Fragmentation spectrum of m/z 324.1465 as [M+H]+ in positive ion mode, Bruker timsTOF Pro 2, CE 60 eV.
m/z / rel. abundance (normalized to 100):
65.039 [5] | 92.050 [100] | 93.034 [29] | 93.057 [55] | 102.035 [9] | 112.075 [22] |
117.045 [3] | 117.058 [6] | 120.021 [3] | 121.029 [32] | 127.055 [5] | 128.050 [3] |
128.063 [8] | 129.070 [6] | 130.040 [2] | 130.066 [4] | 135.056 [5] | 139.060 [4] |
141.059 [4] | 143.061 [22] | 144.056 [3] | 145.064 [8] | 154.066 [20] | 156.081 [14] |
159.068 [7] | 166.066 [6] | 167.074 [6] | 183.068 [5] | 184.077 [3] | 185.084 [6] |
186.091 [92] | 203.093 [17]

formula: C17H17N5O2
smiles: n1cccc(COc2cccc(C(=O)Nc3nc(C)n(C)n3)c2)c1
